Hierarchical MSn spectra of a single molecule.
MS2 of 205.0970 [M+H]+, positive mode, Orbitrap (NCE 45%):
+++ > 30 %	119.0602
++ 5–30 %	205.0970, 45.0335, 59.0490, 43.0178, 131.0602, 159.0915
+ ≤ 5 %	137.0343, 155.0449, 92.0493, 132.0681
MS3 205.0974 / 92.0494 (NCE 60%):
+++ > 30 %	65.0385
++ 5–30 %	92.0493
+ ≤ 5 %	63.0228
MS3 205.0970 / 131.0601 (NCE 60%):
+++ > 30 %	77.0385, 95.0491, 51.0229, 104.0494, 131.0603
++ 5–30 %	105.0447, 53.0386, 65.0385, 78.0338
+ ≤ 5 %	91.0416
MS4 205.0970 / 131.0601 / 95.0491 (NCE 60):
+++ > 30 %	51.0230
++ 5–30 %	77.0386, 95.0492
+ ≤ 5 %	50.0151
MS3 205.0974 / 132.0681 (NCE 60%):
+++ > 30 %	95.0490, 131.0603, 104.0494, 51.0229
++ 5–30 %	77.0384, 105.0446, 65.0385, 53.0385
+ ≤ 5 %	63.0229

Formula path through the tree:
C11H13N2O2+, minus C3H6O2 gives C8H7N2+
C11H13N2O2+, minus C3H5O2 gives C8H8N2+
Question: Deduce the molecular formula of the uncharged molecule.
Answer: C11H12N2O2
Question: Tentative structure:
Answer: c1nc2ccccc2n1CC(C)C(=O)O
